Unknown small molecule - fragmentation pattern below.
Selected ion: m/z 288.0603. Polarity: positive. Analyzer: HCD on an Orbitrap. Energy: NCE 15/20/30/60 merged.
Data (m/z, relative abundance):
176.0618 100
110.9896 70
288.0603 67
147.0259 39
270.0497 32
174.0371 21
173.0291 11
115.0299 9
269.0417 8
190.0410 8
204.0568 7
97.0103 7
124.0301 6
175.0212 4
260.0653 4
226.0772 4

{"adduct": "[M+H-H2O]+", "neutral_mass": "305.0634", "precursor_ion": "C14H11FN3OS+", "fragments": "270.0497 C14H9FN3S+; 176.0618 C9H7FN3+; 147.0259 C9H7S+", "neutral_losses": "H2O (water) to 270.0497", "formula": "C14H12FN3O2S", "rdbe": "10", "groups": "alcohol, aniline nitrogen, furan, thiophene, pyrimidine, aryl fluoride", "smiles": "OC(CNc1ncc(F)cn1)c1ccc(-c2cccs2)o1"}
